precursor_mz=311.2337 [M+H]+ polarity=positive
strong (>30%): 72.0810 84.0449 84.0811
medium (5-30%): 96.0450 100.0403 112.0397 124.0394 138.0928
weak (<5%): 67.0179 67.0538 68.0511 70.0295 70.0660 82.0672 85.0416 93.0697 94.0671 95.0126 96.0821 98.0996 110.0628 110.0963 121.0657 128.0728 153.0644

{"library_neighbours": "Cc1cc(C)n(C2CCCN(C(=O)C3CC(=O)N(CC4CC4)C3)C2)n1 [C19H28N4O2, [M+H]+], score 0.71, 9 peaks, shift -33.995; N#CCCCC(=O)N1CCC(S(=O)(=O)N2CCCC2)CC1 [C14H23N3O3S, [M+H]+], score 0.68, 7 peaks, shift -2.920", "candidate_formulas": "C10H30N8OS (+0.3 ppm), C17H30N2O3 (+2.5 ppm), C12H28F2N6O (-9.2 ppm); 11 CHNOPSFCl formulas within 10 ppm", "formula": "C17H30N2O3", "fragments": "112.0397 C5H6NO2+; 96.0450 C5H6NO+; 84.0811 C5H10N+; 84.0449 C4H6NO+; 72.0810 C4H10N+", "diagnostic_ions": "84.0811 = tetrahydropyridinium (piperidine type); 70.0660 = pyrrolinium (proline/pyrrolidine immonium)", "smiles": "CC(C)COC1CCN(C(=O)C2CC(=O)N(C(C)C)C2)CC1", "name": "4-[4-(2-methylpropoxy)piperidine-1-carbonyl]-1-(propan-2-yl)pyrrolidin-2-one", "instrument": "Bruker timsTOF Pro 2", "collision_energy": "60 eV", "ccs": "184.4"}
